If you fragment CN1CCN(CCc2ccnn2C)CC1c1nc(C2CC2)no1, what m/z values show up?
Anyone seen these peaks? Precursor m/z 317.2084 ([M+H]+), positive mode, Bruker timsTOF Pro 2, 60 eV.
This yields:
**high** 111.093 [C6H11N2+]
**mid** 82.067 [C5H8N+] 83.063 96.069 [C5H8N2+] 97.077 [C5H9N2+] 98.085 [C5H10N2+] 109.077 [C6H9N2+]
**low** 70.066 [C4H8N+] 80.050 [C5H6N+] 95.061 [C5H7N2+]
CCS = 170.9
